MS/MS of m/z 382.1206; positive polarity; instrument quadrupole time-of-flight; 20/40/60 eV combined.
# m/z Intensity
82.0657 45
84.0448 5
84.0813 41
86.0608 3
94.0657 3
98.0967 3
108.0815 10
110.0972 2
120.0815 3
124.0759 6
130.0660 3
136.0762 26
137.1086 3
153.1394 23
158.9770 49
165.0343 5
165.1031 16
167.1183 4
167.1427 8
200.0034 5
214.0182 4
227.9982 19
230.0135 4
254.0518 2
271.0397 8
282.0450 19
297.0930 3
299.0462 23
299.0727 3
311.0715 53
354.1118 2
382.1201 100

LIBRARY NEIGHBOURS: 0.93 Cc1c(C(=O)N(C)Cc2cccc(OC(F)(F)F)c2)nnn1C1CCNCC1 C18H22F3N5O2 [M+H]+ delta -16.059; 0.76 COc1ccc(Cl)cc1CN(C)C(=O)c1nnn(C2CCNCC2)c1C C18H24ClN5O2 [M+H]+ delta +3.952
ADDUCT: [M+H]+
CANDIDATE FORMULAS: C17H21Cl2N5O (+2.6 ppm), C17H16N7O2P (+7.9 ppm), C16H12FN9O2 (+9.2 ppm), C11H24N7O2PS2 (-9.8 ppm), C23H18ClF2N (+9.8 ppm); 134 CHNOPSFCl formulas within 10 ppm
FORMULA: C17H21Cl2N5O
FRAGMENTS: 158.9770 C7H5Cl2+, 84.0813 C5H10N+, 82.0657 C5H8N+
SMILES: Cc1c(C(=O)N(C)Cc2ccc(Cl)c(Cl)c2)nnn1C1CCNCC1
